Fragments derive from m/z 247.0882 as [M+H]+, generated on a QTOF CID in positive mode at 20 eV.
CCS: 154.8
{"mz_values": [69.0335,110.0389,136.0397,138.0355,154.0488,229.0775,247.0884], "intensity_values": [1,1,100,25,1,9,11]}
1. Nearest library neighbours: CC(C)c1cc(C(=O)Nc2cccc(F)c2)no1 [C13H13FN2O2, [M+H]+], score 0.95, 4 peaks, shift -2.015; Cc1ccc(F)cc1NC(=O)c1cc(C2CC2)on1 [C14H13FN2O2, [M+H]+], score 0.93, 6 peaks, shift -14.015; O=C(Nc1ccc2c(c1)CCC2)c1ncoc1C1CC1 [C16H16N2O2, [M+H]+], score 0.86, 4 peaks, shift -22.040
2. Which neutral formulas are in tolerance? C13H11FN2O2 (+1.9 ppm), C12H16ClFO2 (-5.5 ppm), C13H14N2OS (-7.2 ppm); 20 CHNOPSFCl formulas within 10 ppm
3. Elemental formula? C13H11FN2O2
4. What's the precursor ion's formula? C13H12FN2O2+
5. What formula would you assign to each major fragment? 229.0775 C13H10FN2O+; 138.0355 C7H5FNO+; 136.0397 C7H6NO2+
6. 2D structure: O=C(Nc1cccc(F)c1)c1cc(C2CC2)on1
7. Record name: 5-cyclopropyl-N-(3-fluorophenyl)-1,2-oxazole-3-carboxamide
